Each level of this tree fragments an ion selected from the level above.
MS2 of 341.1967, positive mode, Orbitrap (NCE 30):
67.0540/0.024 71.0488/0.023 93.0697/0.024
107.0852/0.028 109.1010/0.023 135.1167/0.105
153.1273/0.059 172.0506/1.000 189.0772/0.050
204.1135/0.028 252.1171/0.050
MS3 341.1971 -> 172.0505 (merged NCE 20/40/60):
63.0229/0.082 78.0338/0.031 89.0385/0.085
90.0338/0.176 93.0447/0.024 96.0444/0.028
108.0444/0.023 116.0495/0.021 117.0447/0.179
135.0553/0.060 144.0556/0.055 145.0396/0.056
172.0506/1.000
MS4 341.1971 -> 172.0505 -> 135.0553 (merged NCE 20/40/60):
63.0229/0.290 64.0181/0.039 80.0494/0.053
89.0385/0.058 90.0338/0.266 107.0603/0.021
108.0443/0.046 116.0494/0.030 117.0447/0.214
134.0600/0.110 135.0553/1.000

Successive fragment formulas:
C19H25N4O2+ -(C10H19NO)-> C9H6N3O+
adduct	[M+H]+
formula	C19H24N4O2
smiles	O=C(NC1CCOC2(CCCCC2)C1)c1cccnc1-n1cccn1
